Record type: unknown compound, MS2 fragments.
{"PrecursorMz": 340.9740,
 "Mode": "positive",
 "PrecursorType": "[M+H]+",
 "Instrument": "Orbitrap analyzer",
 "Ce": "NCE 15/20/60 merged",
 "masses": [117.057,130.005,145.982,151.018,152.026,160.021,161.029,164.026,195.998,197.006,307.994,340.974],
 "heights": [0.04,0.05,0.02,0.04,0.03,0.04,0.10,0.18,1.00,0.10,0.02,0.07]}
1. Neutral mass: 339.9662
2. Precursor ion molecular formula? C14H11Cl2N2S2+
3. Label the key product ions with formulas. 197.006 C9H8ClNS+; 195.998 C9H7ClNS+; 161.029 C9H7NS+
4. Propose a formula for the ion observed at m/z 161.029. C9H7NS+
5. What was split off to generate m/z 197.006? C5H3ClNS
6. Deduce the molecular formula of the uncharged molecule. C14H10Cl2N2S2
7. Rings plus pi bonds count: 10
8. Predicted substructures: thioether; pyridine; aryl chloride; alkyne
9. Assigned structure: Clc1ccc(SCC#CCSc2ccc(Cl)cn2)nc1
